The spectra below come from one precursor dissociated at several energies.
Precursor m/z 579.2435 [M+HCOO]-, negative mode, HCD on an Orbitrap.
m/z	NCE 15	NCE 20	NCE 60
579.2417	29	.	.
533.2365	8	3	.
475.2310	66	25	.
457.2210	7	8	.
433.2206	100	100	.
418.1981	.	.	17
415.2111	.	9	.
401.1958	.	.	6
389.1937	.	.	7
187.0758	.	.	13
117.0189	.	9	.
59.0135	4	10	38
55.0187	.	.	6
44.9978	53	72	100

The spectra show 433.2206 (C24H33O7-) as the strongest signal at low energy, with 44.9978 (CHO2-) taking its place at high energy.
FRAGMENTS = 475.2310 C26H35O8-; 433.2206 C24H33O7-; 418.1981 C23H30O7-; 187.0758 C12H11O2-; 59.0135 C2H3O2-; 44.9978 CHO2-
FORMULA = C28H38O10
SMILES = C=C1CC2C3(C)C(O)CC(=O)C(C)(C)C3C(O)C(OC(C)=O)C2(C)C2C(=O)OC(C)(C(=O)OC)C(=O)C12C
